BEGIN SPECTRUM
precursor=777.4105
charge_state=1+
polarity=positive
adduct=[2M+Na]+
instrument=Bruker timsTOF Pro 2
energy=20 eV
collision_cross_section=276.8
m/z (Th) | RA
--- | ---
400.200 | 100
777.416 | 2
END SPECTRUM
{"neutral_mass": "377.2103", "formula": "C23H27N3O2", "precursor_ion": "C46H54N6NaO4+", "fragments": "400.200 C23H27N3NaO2+"}
